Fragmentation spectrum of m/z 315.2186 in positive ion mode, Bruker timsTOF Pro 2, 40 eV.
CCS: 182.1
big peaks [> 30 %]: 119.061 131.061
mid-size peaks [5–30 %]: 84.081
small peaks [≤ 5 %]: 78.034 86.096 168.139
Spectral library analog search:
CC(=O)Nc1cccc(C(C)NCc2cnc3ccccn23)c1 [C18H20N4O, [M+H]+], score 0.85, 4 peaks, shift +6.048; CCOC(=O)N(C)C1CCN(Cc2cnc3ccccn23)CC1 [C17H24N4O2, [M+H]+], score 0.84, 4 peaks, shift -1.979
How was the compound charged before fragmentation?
[M+H]+
Provide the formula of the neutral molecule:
C18H26N4O
Peak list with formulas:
131.061 C8H7N2+; 119.061 C7H7N2+; 84.081 C5H10N+
Substructure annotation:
amide, secondary amine, pyridine, imidazole
Annotation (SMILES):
CC(C)CNC(=O)C1(NCc2cnc3ccccn23)CCCC1
Assigned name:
1-[({imidazo[1,2-a]pyridin-3-yl}methyl)amino]-N-(2-methylpropyl)cyclopentane-1-carboxamide
